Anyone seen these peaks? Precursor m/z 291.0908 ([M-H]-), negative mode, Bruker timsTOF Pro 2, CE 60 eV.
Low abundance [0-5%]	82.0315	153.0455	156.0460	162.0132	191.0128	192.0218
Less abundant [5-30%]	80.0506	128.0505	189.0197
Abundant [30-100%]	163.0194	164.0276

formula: C15H17ClN2O2
smiles: Cc1[nH]c2ccc(Cl)cc2c1C(=O)N1CCC(C)(O)C1
